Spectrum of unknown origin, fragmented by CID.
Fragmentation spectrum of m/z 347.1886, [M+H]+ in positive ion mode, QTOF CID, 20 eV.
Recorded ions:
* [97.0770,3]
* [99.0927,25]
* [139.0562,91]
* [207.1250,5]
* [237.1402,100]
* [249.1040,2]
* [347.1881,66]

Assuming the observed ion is [M+H]+, M is 347.1886 - 1.0073 = 346.1813 Da.
Formula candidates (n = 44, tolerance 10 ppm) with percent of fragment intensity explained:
C20H27ClN2O +0.4 ppm, 100%
C11H23FN10S +0.4 ppm, 100%
C18H23FN4O2 +2.4 ppm, 100%
C10H22N10O4 -3.5 ppm, 100%
C21H22N4O +5.7 ppm, 100%
On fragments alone C18H23FN4O2 and C10H22N10O4 are a draw. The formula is C18H23FN4O2 (+2.4 ppm, RDBE 9).
Diagnostic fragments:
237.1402 C13H18FN2O+, loss of C5H6N2O
139.0562 C8H8FO+, loss of C10H16N4O
99.0927 C5H11N2+, loss of C13H13FN2O2
97.0770 C5H9N2+, loss of C13H15FN2O2
The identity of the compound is COc1ccc(CN2CCN(Cc3nnc(C4CC4)o3)CC2)cc1F, formula C18H23FN4O2.
